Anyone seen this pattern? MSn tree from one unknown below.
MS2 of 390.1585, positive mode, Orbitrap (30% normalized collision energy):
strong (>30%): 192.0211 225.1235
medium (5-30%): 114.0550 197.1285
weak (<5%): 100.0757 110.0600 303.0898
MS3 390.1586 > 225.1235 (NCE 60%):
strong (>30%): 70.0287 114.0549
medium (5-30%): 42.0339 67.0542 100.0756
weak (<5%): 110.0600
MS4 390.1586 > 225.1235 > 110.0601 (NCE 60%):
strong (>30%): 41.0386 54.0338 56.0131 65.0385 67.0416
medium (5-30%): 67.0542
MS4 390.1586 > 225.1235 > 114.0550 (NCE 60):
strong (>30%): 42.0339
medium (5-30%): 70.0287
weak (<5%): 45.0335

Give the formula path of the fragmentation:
C20H25ClN3O3+ -(C9H8ClN)-> C11H17N2O3+ -(C5H9NO2)-> C6H8NO+
C20H25ClN3O3+ -(C9H8ClN)-> C11H17N2O3+ -(C6H9NO)-> C5H8NO2+
Ionization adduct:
[M+H]+
Suggest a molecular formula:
C20H24ClN3O3
What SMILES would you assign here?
Cn1c(C(=O)N2CCCC(C(=O)N3CCOCC3)C2)c(Cl)c2ccccc21
